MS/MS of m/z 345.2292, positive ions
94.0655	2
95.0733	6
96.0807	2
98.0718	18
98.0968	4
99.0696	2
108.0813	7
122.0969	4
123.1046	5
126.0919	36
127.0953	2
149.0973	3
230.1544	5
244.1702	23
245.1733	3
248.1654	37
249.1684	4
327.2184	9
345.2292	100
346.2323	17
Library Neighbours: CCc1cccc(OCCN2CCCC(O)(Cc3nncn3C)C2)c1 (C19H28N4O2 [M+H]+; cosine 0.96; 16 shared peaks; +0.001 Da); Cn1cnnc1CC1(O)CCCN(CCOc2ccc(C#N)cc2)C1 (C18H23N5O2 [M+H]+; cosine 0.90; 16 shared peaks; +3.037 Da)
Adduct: [M+H]+
Neutral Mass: 344.2212
Candidate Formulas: C19H28N4O2 (+2.0 ppm), C9H29FN10OS (-3.3 ppm), C14H28F4N4O (+5.8 ppm), C16H29F5N2 (-9.2 ppm); 24 CHNOPSFCl formulas within 10 ppm
Formula: C19H28N4O2
Smiles: c1(C)ccc(C)cc1OCCN1CCCC(O)(Cc2nncn2C)C1
Name: 1-[2-(2,5-dimethylphenoxy)ethyl]-3-[(4-methyl-4H-1,2,4-triazol-3-yl)methyl]piperidin-3-ol
Instrument: Bruker timsTOF Pro 2
Collision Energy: stepped 20/40/60 eV
Ccs: 181.5
